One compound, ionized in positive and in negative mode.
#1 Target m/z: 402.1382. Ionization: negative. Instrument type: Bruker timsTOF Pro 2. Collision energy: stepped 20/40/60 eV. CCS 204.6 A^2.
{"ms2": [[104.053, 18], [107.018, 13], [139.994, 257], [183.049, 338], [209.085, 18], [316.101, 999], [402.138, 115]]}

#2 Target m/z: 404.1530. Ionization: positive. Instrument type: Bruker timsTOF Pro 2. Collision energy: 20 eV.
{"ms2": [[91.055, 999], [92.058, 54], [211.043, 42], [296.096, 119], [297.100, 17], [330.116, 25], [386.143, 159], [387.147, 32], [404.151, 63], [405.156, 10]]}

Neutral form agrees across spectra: 403.1455 from 402.1382 as [M-H]-; 403.1457 from 404.1530 as [M+H]+.
Formula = C21H25NO5S
Fragments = from the [M+H]+ precursor, 386.143 C21H24NO4S+; 296.096 C14H18NO4S+; 211.043 C10H11O3S+; 91.055 C7H7+
Smiles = CC(CN(Cc1ccccc1)C(=O)c1ccc(S(=O)(=O)C(C)C)cc1)C(=O)O
